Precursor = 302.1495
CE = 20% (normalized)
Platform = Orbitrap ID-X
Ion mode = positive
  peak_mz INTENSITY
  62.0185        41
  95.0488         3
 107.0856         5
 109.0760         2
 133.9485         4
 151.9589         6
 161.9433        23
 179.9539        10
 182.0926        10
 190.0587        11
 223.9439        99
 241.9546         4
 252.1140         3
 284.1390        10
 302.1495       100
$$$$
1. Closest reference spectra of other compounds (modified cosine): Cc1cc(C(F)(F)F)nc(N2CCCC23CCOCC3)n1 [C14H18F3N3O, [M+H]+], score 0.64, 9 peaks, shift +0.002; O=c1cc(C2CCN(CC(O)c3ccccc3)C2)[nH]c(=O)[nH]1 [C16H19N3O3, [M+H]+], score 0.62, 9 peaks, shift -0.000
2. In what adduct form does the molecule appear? [M+H]+
3. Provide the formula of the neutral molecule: C16H19N3O3
